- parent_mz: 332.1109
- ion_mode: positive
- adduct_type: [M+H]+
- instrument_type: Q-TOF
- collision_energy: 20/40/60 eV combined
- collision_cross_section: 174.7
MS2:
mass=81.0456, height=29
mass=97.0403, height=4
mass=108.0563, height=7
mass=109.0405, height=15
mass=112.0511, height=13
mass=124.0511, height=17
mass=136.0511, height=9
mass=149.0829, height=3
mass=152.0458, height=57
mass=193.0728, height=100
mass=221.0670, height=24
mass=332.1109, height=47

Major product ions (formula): 221.0670 C9H9N4O3+; 193.0728 C8H9N4O2+; 152.0458 C6H6N3O2+; 124.0511 C5H6N3O+; 81.0456 C4H5N2+. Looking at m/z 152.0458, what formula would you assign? C6H6N3O2+. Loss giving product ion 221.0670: C4H5N3O. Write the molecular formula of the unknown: C13H13N7O4. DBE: 11. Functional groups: amide; phenol; imidazole; pyrimidine. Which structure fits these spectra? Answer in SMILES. O=c1c2c(ncn2CC(=O)Nc2ccc(O)nn2)n(C)c(=O)n1C.
